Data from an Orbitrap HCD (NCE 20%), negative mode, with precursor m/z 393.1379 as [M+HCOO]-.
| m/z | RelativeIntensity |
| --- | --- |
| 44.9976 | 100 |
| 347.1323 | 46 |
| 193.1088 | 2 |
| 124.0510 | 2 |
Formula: C17H18F2N4O2
Fragments: 347.1323 C17H17F2N4O2-
Smiles: CC(=O)Nc1cnn(C2CCN(C(=O)Cc3ccc(F)cc3F)C2)c1
Name: N-(1-{1-[2-(2,4-difluorophenyl)acetyl]pyrrolidin-3-yl}-1H-pyrazol-4-yl)acetamide
